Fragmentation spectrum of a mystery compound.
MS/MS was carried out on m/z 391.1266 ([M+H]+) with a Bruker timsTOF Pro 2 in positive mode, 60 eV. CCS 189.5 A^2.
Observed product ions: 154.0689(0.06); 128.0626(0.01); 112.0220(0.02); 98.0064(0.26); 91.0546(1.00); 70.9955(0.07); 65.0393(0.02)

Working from [M+H]+: M = 391.1266 - 1.0073 = 390.1193 Da.
155 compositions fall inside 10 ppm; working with C18H22N4O2S2 (+2.3 ppm; RDBE 10).
Product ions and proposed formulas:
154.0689 C8H12NS+, loss of C10H11N3O2S
98.0064 C4H4NS+, loss of C14H19N3O2S
91.0546 C7H7+, loss of C11H16N4O2S2; benzyl/tropylium
Interpreted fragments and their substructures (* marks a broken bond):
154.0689 *Cc1csc(C(C)(C)C)n1
98.0064 *Cc1csc(*)n1
91.0546 *Cc1ccccc1
With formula C18H22N4O2S2, the structure that explains the spectrum is n1c(CS(=O)(=O)c2nnc(C)n2Cc2ccccc2)csc1C(C)(C)C.
